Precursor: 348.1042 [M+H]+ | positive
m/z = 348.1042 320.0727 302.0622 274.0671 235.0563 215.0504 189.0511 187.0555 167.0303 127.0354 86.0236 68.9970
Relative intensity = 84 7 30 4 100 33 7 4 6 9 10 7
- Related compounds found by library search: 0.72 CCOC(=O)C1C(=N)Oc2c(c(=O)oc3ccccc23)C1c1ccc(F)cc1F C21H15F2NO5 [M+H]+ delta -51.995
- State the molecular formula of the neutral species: C18H15F2NO4
- Classification: Neoflavonoids
- Structural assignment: CCOC(=O)C1=C(N)Oc2cc(O)ccc2C1c1ccc(F)cc1F
- Which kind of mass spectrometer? Orbitrap ID-X
- CE: NCE 20/30/60 merged
